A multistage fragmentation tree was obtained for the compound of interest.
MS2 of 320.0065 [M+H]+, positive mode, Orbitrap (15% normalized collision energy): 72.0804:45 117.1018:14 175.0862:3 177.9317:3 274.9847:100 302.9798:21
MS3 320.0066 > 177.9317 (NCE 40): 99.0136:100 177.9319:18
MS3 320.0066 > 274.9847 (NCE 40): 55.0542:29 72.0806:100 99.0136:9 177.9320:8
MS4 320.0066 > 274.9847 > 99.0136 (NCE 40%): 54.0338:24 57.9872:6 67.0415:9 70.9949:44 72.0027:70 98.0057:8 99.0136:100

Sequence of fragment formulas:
C10H15BrN3O2S+ -(C6H10N2O2)-> C4H5BrNS+
C10H15BrN3O2S+ -(CH3NO)-> C9H12BrN2OS+ -(C5H7BrNO)-> C4H5NS+
Write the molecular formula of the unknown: C10H14BrN3O2S
SMILES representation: CC(C)C(NC(=O)Nc1cscc1Br)C(N)=O
